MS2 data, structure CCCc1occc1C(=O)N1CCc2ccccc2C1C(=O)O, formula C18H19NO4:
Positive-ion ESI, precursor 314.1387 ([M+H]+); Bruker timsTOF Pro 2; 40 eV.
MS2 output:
minor: m/z 79.0543 [C6H7+], 119.0496 [C8H7O+]
moderate: m/z 81.0703 [C6H9+], 91.0545 [C7H7+], 109.0289 [C6H5O2+], 109.0653 [C7H9O+], 132.0809 [C9H10N+]
major: m/z 137.0603 [C8H9O2+]
